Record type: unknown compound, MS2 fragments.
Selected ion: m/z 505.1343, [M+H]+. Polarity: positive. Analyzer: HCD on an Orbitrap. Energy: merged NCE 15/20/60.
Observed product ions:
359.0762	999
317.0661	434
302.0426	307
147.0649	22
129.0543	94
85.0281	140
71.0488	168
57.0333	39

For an [M+H]+ ion, the uncharged species has mass 505.1343 - 1.0073 = 504.1270 Da.
Mass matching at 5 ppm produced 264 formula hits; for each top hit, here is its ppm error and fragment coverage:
C19H21N8O7P -0.1 ppm, 100%
C20H35Cl2O6PS +0.2 ppm, 100%
C20H21ClN8O6 -0.5 ppm, 100%
C24H24O12 +0.5 ppm, 100%
Equal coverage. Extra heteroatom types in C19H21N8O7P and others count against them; C24H24O12 stands (+0.5 ppm, RDBE 13).
Major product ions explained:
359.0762 C18H15O8+, loss of an anhydro-deoxyhexose (C6H10O4)
317.0661 C16H13O7+, loss of C8H12O5
302.0426 C15H10O7+, loss of C9H15O5
85.0281 C4H5O2+, loss of C20H20O10
71.0488 C4H7O+, loss of C20H18O11
Each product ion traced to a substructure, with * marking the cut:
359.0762 *Oc1c(-c2ccc(O)cc2)oc2c(OC(C)=O)c(OC)cc(O)c2c1=O
317.0661 *Oc1c(-c2ccc(O)cc2)oc2c(O*)c(OC)cc(O)c2c1=O
85.0281 *C(C)C(O)C(*)O
Match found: C24H24O12 / COc1cc(O)c2c(=O)c(OC3OC(C)C(O)C(O)C3O)c(-c3ccc(O)cc3)oc2c1OC(C)=O
What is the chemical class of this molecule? Phenylpropanoids and polyketides > Flavonoids > Flavonoid glycosides
